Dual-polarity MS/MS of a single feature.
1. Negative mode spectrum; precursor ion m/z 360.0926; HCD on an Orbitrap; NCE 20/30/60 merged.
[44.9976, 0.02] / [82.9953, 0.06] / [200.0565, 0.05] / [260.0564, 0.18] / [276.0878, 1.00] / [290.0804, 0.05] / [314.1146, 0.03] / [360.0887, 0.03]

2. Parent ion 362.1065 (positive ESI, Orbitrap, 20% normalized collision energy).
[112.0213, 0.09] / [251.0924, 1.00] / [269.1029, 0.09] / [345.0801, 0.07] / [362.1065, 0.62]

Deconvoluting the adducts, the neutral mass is 361.0999 from 360.0926 as [M-H]-; 361.0992 from 362.1065 as [M+H]+.
Question: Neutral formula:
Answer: C19H15N5OS
Question: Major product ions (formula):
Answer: from the [M-H]- precursor, 276.0878 C15H10N5O-
Question: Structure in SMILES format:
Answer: Cc1nn(-c2ccccc2)c2nc3c(cc12)C(=O)NC(c1cccs1)N3
